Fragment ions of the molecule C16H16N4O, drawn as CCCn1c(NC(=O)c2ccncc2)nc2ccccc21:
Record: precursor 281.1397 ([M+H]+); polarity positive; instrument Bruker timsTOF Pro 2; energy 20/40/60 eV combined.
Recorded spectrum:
78.0339:2 79.0418:4 80.0496:67 92.0496:2 105.0451:3 132.0563:8 160.0513:43 202.0984:24 211.0980:3 253.1452:3 281.1405:100
